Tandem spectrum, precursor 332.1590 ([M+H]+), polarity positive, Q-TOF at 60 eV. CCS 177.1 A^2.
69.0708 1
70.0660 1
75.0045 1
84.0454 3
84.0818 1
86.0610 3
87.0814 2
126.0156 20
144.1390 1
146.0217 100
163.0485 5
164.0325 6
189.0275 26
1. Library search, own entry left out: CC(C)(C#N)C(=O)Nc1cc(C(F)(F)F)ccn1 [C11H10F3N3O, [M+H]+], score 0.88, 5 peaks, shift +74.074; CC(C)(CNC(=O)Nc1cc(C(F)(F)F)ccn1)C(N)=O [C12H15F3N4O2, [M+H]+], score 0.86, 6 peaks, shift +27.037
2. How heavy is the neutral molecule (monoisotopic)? 331.1508
3. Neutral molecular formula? C15H20F3N3O2
4. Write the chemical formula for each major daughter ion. 189.0275 C7H4F3N2O+; 163.0485 C6H6F3N2+; 146.0217 C6H3F3N+; 86.0610 C4H8NO+; 84.0454 C4H6NO+
5. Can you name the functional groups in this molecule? urea, pyridine, trifluoromethyl
6. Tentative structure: CC(C)C1CN(C(=O)Nc2cc(C(F)(F)F)ccn2)CCCO1
